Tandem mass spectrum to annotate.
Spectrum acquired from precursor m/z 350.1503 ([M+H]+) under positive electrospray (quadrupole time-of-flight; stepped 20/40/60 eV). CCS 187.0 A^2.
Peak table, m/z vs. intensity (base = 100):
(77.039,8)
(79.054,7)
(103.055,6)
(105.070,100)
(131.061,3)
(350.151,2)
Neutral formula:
C20H19N3O3
Structure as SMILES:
C(c1ccccc1C)N(CC(=O)OC)C(=O)c1cnc2ccccc2n1
